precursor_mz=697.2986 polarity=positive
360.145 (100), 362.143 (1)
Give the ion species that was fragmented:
[2M+Na]+
Assigned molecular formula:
C18H19N5O2
Instrument:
Bruker timsTOF Pro 2
Collision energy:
40 eV
CCS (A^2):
253.8
